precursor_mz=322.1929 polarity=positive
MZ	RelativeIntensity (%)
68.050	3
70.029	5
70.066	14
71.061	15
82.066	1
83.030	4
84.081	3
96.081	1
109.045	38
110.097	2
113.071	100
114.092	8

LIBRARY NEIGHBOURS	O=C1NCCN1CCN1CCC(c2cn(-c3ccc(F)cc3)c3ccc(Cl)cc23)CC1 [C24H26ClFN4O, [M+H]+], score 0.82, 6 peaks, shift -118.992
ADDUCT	[M+H]+
FORMULA	C17H24FN3O2
SMILES	O=C1NCCN1CCN1CCCC(OCc2ccccc2F)C1
INSTRUMENT	Bruker timsTOF Pro 2
COLLISION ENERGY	60 eV
CCS	171.0
